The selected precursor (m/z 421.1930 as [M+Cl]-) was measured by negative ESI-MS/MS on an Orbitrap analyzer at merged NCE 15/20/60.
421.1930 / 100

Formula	C19H34N2O4S
